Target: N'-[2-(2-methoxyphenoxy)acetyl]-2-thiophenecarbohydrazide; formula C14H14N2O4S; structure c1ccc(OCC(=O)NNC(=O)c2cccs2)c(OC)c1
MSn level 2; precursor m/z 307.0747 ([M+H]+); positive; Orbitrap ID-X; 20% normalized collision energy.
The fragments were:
# + [≤ 5 %]
85.010 137.060
# ++ [5–30 %]
125.060
# +++ [> 30 %]
110.990 155.027
